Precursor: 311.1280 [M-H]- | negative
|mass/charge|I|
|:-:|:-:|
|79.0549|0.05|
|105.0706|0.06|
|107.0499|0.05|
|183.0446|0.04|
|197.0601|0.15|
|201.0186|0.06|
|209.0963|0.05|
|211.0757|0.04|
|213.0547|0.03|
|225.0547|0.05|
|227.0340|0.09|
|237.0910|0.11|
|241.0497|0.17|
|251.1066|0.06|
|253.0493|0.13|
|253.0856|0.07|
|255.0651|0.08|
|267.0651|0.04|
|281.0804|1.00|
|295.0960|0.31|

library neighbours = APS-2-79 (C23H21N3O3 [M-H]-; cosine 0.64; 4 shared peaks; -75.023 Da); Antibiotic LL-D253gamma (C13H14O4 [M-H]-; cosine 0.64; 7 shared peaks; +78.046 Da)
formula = C19H20O4
name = nor-Dentatin
smiles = C=CC(C)(C)c1c2c(c(O)c3ccc(=O)oc13)C=CC(C)(C)O2
reported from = Clausena excavata, Citrus trifoliata, Paramignya monophylla, Clausena harmandiana and others
instrument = Orbitrap ID-X
collision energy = NCE 60
